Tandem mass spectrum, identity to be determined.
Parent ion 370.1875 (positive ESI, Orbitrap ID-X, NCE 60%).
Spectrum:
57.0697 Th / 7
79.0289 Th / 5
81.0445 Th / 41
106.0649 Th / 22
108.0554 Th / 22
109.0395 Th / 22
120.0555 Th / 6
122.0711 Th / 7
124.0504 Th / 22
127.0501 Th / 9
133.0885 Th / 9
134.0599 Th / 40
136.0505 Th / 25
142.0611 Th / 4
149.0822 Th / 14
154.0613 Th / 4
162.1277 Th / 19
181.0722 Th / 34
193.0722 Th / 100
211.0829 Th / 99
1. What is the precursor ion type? [M+H]+
2. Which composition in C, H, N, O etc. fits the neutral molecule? C19H23N5O3
3. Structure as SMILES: CCC(C)c1ccc(NC(=O)Cn2cnc3c2c(=O)n(C)c(=O)n3C)cc1
